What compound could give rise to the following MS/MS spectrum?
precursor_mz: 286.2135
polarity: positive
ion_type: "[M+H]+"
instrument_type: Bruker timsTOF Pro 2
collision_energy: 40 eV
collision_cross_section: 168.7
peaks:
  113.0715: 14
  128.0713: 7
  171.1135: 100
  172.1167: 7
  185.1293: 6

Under [M+H]+, neutral M equals 286.2135 - 1.0073 = 285.2062 Da.
Within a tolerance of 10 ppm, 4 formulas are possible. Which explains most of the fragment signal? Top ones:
C14H27N3O3 +3.4 ppm, 95%
C12H24FN7 -5.3 ppm, 10%
C14H27F4N -6.1 ppm, 0%
C9H25F2N7O -9.3 ppm, 0%
m/z 171.1135 unexplained by C12H24FN7; explained by C14H27N3O3 as C8H15N2O2+.
Result: C14H27N3O3 explains the most MS/MS signal at +3.4 ppm, RDBE 3.
Peak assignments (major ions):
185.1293 C9H17N2O2+, loss of C5H11NO
171.1135 C8H15N2O2+, loss of C6H13NO
128.0713 C6H10NO2+, loss of C8H18N2O
113.0715 C5H9N2O+, loss of C9H19NO2
Substructures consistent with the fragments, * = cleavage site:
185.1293 *C(=O)NCCN1CCOCC1(C)C
171.1135 *CCNC(=O)N1CCC(CO)C1
128.0713 *C(=O)N1CCC(CO)C1
113.0715 *NC(=O)N1CCC(*)C1
Final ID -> C1C(CO)CCN1C(=O)NCCN1CCOCC1(C)C | C14H27N3O3
